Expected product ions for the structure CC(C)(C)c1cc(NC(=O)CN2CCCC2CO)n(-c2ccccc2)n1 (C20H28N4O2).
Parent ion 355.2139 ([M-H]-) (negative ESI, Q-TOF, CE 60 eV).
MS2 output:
strong (>30%): 92.0503 [C6H6N-] 164.0826 [C8H10N3O-] 214.1342 [C13H16N3-]
medium (5-30%): 116.0489 117.0466 [C7H5N2-] 141.0445 [C9H5N2-] 148.0513 149.0604 198.1033 [C12H12N3-]
weak (<5%): 84.0442 [C4H6NO-] 198.0945
CCS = 199.5
